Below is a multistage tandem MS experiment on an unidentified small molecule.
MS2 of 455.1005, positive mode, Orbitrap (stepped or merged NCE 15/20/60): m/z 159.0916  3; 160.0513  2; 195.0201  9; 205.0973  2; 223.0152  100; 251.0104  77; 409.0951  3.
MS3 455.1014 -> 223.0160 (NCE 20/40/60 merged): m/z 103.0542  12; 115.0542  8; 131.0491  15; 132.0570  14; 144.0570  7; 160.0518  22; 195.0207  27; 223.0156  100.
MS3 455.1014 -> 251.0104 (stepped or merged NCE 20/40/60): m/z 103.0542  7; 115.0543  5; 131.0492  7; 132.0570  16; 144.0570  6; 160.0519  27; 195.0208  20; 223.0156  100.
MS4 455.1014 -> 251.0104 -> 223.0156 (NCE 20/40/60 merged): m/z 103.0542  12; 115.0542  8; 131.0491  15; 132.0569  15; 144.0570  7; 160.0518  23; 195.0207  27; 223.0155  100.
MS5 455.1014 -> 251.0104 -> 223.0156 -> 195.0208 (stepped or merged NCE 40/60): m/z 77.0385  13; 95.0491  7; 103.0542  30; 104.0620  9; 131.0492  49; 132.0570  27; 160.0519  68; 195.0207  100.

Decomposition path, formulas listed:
C23H20ClN2O6+ -(C12H12N2O3)-> C11H8ClO3+
C23H20ClN2O6+ -(C11H12N2O2)-> C12H8ClO4+ -(CO)-> C11H8ClO3+ -(CO)-> C10H8ClO2+
Which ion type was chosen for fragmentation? [M+H]+. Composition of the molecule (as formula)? C23H19ClN2O6. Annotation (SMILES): Cc1c(CC(=O)NC(Cc2c[nH]c3ccccc23)C(=O)O)c(=O)oc2cc(O)c(Cl)cc12.
